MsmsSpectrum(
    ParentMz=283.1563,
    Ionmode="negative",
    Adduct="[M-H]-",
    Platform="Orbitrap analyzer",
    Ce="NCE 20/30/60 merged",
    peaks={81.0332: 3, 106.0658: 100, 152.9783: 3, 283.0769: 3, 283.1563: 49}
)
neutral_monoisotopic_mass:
284.1637
Candidate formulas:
C16H20N4O (-0.5 ppm), C8H22ClFN8 (-1.5 ppm), C8H24N6O3S (+1.8 ppm), C11H20F4N4 (+4.1 ppm), C15H24O5 (+4.2 ppm); 10 CHNOPSFCl formulas within 5 ppm
Anyone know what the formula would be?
C16H20N4O
Present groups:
amide; pyrazole
Output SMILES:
CC(C1CC1)n1cc(NC(=O)c2cc[nH]c2C2CC2)cn1
